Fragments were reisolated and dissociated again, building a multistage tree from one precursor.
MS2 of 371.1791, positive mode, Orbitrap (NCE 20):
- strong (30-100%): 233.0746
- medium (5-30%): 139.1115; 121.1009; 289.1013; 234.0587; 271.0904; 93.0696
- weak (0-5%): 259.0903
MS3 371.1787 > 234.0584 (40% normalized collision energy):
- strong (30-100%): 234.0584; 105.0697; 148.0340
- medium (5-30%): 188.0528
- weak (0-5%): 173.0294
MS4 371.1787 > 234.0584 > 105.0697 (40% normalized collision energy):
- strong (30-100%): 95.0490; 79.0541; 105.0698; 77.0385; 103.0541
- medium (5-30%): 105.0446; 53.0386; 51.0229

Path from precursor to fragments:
C21H27N2O2S+ -(C9H15N)-> C12H12NO2S+ -(C4H3NO2S)-> C8H9+
1. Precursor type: [M+H]+
2. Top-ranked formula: C21H26N2O2S
3. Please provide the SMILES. Cc1ccc(Cc2nc(C(=O)NC3CCOC4(CCCC4)C3)cs2)cc1
